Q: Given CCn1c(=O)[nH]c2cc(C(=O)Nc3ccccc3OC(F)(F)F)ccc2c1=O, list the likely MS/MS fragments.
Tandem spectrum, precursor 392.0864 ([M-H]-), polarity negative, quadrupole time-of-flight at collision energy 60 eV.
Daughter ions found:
MINOR (≤ 5 %): 161.0347 [C8H5N2O2-]. INTERMEDIATE (5–30 %): 160.0274 [C8H4N2O2-]. DOMINANT (> 30 %): 84.9909 [CF3O-] / 115.0302 [C7H3N2-] / 189.0665 [C10H9N2O2-].
CCS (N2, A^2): 186.3
